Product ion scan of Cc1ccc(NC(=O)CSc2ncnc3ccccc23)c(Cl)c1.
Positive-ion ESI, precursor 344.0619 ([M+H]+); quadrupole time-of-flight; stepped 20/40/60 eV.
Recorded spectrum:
91.054 12
117.058 11
118.053 10
118.065 12
119.073 10
129.045 12
144.069 84
154.042 21
162.026 8
163.034 52
175.033 16
177.049 53
203.028 6
344.062 100
